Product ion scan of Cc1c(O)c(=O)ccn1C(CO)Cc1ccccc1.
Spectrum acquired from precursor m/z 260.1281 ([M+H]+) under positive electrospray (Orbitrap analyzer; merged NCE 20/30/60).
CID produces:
91.054:100 (C7H7+)
126.055:83 (C6H8NO2+)
260.128:43 (C15H18NO3+)
117.070:25 (C9H9+)
105.070:7 (C8H9+)
65.038:2
